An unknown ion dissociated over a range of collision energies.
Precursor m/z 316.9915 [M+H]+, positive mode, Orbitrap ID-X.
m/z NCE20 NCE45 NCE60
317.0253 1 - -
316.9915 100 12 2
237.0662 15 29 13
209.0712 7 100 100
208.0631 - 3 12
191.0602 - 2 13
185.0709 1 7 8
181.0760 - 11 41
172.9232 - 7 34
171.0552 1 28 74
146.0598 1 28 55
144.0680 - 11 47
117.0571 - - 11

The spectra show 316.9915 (C14H10BrN2O2+) as the strongest signal at low energy, with 209.0712 (C13H9N2O+) taking its place at high energy.
1. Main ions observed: 237.0662 C14H9N2O2+, 209.0712 C13H9N2O+, 208.0631 C13H8N2O+, 191.0602 C13H7N2+, 172.9232 C5H2BrO2+, 171.0552 C10H7N2O+, 144.0680 C9H8N2+
2. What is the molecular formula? C14H9BrN2O2
3. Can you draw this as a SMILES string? O=C(Nc1cccc2ncccc12)c1ccc(Br)o1
